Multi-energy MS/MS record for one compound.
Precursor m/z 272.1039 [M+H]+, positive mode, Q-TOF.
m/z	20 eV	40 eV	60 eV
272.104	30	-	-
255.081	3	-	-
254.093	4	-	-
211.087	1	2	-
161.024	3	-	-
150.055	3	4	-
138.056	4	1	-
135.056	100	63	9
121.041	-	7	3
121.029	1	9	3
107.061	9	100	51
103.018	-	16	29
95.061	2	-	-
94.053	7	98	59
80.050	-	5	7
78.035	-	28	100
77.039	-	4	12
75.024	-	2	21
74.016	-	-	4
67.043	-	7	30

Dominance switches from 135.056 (C7H7N2O+) to 78.035 (C5H4N+) across the collision energy range.
Candidate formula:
C14H13N3O3
Canonical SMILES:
O=C(N)c1ccc(OCC(=O)Nc2ccccn2)cc1
Q: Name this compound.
4-{[(pyridin-2-yl)carbamoyl]methoxy}benzamide
